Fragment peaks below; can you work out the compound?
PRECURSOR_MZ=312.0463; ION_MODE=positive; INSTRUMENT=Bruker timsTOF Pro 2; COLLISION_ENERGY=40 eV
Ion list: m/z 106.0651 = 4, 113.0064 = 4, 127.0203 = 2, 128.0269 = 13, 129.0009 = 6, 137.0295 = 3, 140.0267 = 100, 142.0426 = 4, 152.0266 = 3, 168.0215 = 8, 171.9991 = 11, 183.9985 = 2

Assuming [M+H]+, subtracting the adduct gives 312.0463 - 1.0073 = 311.0390 Da for the neutral.
75 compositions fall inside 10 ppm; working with C14H14ClNO3S (+2.4 ppm; RDBE 8).
So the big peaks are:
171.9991 C7H7ClNS+, loss of C7H8O3
168.0215 C8H7ClNO+, loss of C6H8O2S
142.0426 C7H9ClN+, loss of C7H6O3S
140.0267 C7H7ClN+, loss of C7H8O3S
129.0009 C5H5O2S+, loss of C9H10ClNO
128.0269 C6H7ClN+, loss of C8H8O3S
113.0064 C5H5OS+, loss of C9H10ClNO2
106.0651 C7H8N+, loss of C7H7ClO3S
Fragment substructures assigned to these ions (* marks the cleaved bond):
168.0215 *C(=O)Nc1ccc(Cl)cc1C
142.0426 *Nc1ccc(Cl)cc1C
140.0267 *Nc1ccc(Cl)cc1C
129.0009 *S(=O)c1ccoc1C
The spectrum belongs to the C14H14ClNO3S compound Cc1cc(Cl)ccc1NC(=O)CS(=O)c1ccoc1C.
